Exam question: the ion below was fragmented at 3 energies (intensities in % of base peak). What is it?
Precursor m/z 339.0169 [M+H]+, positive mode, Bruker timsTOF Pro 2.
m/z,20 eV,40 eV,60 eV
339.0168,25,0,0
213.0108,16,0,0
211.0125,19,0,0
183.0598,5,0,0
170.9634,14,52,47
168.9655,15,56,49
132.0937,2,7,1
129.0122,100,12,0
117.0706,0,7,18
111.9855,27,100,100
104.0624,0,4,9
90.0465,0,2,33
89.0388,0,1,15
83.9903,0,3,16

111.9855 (C4H2NOS+) becomes the base peak at high energy, while 129.0122 (C4H5N2OS+) holds that role at low energy.
{"formula": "C14H15BrN2OS", "smiles": "CC(C)(CNC(=O)c1cscn1)c1ccc(Br)cc1"}
